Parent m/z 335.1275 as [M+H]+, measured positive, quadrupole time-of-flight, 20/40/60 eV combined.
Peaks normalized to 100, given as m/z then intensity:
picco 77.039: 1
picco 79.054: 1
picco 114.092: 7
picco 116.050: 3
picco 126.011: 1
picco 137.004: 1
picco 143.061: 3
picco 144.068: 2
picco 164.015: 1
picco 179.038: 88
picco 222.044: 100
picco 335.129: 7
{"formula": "C16H19ClN4O2", "smiles": "Cn1c(CNC(=O)N2CC3C(CO)C3C2)nc2cccc(Cl)c21"}
